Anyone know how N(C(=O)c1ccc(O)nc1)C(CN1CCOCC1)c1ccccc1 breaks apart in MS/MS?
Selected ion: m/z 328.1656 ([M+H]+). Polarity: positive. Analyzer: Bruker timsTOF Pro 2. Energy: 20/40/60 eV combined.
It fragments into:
| m/z | rel. int. | ion |
|---|---|---|
| 94.030 | 11 | C5H4NO+ |
| 120.082 | 19 | C8H10N+ |
| 122.025 | 81 | C6H4NO2+ |
| 190.124 | 36 | C12H16NO+ |
| 241.098 | 100 | C14H13N2O2+ |
| 328.166 | 62 | C18H22N3O3+ |
CCS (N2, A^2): 182.1
